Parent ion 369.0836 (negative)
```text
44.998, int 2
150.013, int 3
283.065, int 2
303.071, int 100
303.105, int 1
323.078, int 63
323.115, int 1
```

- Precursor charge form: [M+HCOO]-
- Possible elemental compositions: C14H14F2N4OS (-0.7 ppm), C17H13FN4S (+2.8 ppm), C11H21ClF3O3P (-4.6 ppm), C13H13FN4O5 (-4.9 ppm); 37 CHNOPSFCl formulas within 5 ppm
- Give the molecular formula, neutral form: C14H14F2N4OS
- Label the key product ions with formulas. 323.078 C14H13F2N4OS-; 303.071 C14H12FN4OS-
- Any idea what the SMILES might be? n1cnc2ccsc2c1N1CC(NC(=O)C2CC(F)(F)C2)C1
- Which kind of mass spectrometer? Orbitrap ID-X
- CE: NCE 20
